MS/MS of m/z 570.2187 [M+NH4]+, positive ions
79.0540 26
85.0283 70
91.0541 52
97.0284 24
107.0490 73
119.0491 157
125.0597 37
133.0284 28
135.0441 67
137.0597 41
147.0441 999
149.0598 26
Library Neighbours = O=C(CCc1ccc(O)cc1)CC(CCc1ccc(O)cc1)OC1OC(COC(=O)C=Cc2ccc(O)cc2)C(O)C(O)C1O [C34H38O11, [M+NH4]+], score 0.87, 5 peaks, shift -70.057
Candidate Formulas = C26H32O13 (+1.1 ppm), C16H29F4N8O7P (+2.9 ppm), C22H32Cl2F2N6O4 (+3.4 ppm), C21H32F4O12 (+3.4 ppm); 287 CHNOPSFCl formulas within 5 ppm
Formula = C26H32O13
Fragments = 147.0441 C9H7O2+; 137.0597 C8H9O2+; 135.0441 C8H7O2+; 125.0597 C7H9O2+; 119.0491 C8H7O+; 107.0490 C7H7O+; 91.0541 C7H7+; 85.0283 C4H5O2+
Diagnostic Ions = 91.0541 = benzyl/tropylium
Rdbe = 11
Class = Lignans, neolignans and related compounds > Lignan glycosides
Np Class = Shikimates and Phenylpropanoids / Lignans
Smiles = COc1cc(C2OCC3(O)C(c4ccc(OC5OC(CO)C(O)C(O)C5O)c(OC)c4)OCC23O)ccc1O
Name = Prinsepiol-4-O-Beta-D-Glucopyranoside
Instrument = Orbitrap ID-X
Collision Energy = 60% (normalized)
